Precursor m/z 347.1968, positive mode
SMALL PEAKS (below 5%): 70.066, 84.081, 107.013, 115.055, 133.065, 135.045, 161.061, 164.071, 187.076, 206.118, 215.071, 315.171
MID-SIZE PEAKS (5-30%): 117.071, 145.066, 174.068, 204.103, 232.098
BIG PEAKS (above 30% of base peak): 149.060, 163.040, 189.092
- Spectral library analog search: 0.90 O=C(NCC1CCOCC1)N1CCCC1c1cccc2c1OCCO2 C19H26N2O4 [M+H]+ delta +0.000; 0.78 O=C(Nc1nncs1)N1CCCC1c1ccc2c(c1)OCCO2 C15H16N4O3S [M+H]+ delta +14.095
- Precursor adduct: [M+H]+
- Provide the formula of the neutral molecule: C19H26N2O4
- Enter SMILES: COC1(CNC(=O)N2CCCC2c2cccc3c2OCCO3)CCC1
- MS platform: Bruker timsTOF Pro 2
- Collision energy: 40 eV
- CCS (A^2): 179.2
